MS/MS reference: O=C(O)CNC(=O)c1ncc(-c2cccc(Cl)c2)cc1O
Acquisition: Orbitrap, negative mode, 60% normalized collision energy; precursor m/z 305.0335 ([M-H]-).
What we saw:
	(140.0497 0.09)
	(168.0445 1.00)
	(176.0261 0.11)
	(204.0210 0.95)
